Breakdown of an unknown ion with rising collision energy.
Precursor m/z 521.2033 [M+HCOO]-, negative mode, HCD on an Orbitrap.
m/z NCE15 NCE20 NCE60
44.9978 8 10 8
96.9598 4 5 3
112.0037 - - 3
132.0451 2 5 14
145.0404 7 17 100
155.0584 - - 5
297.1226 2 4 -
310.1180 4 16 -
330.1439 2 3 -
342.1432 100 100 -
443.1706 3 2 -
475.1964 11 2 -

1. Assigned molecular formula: C26H28N4O5
2. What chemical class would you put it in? Organic acids and derivatives > Carboxylic acids and derivatives > Amino acids, peptides, and analogues
3. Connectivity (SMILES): c1cccc2c1C(O)(CC(C(=O)OC)n1cnc3ccccc3c1=O)C1NC(CC(C)C)C(=O)N21
